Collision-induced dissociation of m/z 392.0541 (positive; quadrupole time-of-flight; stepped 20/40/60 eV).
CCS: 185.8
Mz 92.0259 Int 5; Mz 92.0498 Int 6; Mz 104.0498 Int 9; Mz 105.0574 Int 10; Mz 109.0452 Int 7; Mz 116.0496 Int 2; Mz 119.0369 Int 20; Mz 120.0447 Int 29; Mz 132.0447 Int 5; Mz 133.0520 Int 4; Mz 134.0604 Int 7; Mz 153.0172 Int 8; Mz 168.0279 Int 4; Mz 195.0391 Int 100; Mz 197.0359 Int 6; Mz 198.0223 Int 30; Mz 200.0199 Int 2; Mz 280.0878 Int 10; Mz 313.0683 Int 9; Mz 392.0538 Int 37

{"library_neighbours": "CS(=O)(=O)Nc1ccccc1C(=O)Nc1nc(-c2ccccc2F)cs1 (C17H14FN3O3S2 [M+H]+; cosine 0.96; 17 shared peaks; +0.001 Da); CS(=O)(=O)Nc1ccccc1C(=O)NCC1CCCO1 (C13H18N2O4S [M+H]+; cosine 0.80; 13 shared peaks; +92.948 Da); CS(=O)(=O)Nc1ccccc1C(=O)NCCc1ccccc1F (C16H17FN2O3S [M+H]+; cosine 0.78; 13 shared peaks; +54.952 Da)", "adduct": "[M+H]+", "candidate_formulas": "C17H14FN3O3S2 (+1.9 ppm), C10H18ClN3O9S (+4.1 ppm), C13H11F6NO6 (-5.7 ppm); 191 CHNOPSFCl formulas within 10 ppm", "formula": "C17H14FN3O3S2", "precursor_ion": "C17H15FN3O3S2+", "name": "N-[4-(3-fluorophenyl)-1,3-thiazol-2-yl]-2-methanesulfonamidobenzamide", "smiles": "CS(=O)(=O)Nc1ccccc1C(=O)Nc1nc(-c2cccc(F)c2)cs1"}
